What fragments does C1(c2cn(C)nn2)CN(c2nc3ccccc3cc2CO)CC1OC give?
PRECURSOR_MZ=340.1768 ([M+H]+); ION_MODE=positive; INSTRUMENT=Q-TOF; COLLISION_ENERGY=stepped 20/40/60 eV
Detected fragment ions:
# LARGE [>30%]
340.1770 [C18H22N5O2+],322.1665 [C18H20N5O+],262.1346
# MEDIUM [5-30%]
142.0661 [C10H8N+],221.1069 [C15H13N2+],215.1188 [C13H15N2O+],219.0926 [C15H11N2+],263.1271,181.0776 [C12H9N2+],183.0928 [C12H11N2+],115.0551,231.0935,205.0774 [C14H9N2+],94.0660,220.0981,247.1106
Ion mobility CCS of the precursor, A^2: 178.6
